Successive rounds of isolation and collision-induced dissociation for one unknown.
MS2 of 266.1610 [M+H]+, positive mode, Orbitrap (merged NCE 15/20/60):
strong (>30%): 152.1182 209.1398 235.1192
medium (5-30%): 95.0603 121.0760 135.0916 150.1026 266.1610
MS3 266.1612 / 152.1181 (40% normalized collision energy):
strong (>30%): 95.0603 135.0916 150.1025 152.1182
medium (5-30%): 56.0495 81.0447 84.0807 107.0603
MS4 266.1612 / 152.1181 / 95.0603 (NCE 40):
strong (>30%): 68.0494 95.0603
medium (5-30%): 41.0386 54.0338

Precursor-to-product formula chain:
C12H20N5O2+, minus C4H6N2O2 gives C8H14N3+, minus C3H7N gives C5H7N2+
Formula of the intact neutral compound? C12H19N5O2. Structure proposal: CNC(=O)NCC(=O)N1CCC(c2cnc[nH]2)CC1. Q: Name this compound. 1-{2-[4-(1H-imidazol-4-yl)piperidin-1-yl]-2-oxoethyl}-3-methylurea.
